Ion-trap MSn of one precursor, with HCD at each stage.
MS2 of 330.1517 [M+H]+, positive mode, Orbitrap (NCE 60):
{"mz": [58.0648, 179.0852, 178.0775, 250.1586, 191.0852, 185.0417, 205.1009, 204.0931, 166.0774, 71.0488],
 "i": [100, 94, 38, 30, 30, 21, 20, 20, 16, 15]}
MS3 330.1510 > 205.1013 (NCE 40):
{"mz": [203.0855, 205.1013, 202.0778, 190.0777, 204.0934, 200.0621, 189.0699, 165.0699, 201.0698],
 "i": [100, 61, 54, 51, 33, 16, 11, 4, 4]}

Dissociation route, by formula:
C19H24NO2S+ -(C3H11NO2S)-> C16H13+
{"formula": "C19H23NO2S", "smiles": "c12ccccc1-c1ccccc1C(CCCN(C)C)S(=O)(=O)C2"}
